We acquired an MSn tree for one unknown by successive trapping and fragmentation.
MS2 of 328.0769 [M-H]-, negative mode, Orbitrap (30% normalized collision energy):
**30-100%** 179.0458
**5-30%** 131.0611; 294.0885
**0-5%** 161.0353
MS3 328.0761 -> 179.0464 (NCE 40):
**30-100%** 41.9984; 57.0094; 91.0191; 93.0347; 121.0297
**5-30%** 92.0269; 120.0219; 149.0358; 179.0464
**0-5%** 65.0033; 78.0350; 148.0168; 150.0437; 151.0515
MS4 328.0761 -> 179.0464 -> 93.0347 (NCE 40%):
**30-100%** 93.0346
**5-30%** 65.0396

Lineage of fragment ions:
C16H14N3O3S- -(C8H7NS)-> C8H7N2O3- -(C2H2N2O2)-> C6H5O-
Question: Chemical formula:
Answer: C16H15N3O3S
Question: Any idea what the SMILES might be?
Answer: Cc1cccc(NC(=S)NNC(=O)c2ccc3c(c2)OCO3)c1
